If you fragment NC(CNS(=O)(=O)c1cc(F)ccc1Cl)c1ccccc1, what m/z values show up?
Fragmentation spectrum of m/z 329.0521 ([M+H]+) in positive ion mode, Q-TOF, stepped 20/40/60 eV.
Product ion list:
<pre>
> 91.055: 47 C7H7+
> 108.984: 18 C6H2Cl+
> 117.058: 13 C8H7N+
> 118.066: 100 C8H8N+
> 119.073: 55 C8H9N+
> 128.991: 69 C6H3ClF+
> 156.997: 14
> 192.953: 7 C6H3ClFO2S+
> 312.026: 47 C14H12ClFNO2S+
</pre>
Collision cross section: 173.2
